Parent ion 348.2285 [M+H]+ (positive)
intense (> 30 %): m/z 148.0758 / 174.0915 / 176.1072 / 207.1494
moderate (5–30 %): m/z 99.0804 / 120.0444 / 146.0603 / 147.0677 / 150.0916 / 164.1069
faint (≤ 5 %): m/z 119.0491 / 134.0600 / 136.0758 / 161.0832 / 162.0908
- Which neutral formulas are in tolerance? C19H29N3O3 (+1.0 ppm), C17H31F2N3S (+1.6 ppm), C9H27F2N9O3 (+2.1 ppm), C16H30FN3O4 (-2.3 ppm), C17H28F3N3O (+8.0 ppm); 18 CHNOPSFCl formulas within 10 ppm
- What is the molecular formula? C19H29N3O3
- Fragment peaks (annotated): 207.1494 C12H19N2O+, 176.1072 C11H14NO+, 174.0915 C11H12NO+, 150.0916 C9H12NO+, 148.0758 C9H10NO+
- Resolved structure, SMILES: CCN1CC(CN(C)C(=O)NC(C)C2CCCO2)Oc2ccccc21
- MS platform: Bruker timsTOF Pro 2
- Which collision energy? 40 eV
- Collision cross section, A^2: 182.7
